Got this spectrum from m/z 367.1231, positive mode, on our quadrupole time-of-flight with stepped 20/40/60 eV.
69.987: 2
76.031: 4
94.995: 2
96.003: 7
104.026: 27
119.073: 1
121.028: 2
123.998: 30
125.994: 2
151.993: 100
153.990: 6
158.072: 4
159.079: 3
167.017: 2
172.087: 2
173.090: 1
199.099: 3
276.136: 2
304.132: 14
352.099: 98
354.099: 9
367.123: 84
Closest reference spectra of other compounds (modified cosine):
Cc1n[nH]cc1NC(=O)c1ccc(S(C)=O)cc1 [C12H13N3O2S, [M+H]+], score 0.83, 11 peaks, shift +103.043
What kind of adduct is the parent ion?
[M+H]+
Monoisotopic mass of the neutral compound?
366.1150
Possible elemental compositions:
C19H18N4O2S (+2.1 ppm), C11H23FO12 (-4.2 ppm), C16H16F2N4O4 (+5.1 ppm), C9H24FN4O6PS (+5.5 ppm), C12H20F5N2O3P (+7.2 ppm); 124 CHNOPSFCl formulas within 10 ppm
Give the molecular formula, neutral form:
C19H18N4O2S
Annotate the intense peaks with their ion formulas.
352.099 C18H16N4O2S+; 304.132 C18H16N4O+; 158.072 C9H8N3+; 104.026 C5H2N3+; 96.003 C5H4S+
Proposed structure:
CS(=O)c1ccc(C(=O)N2CCn3c(nnc3-c3ccccc3)C2)cc1
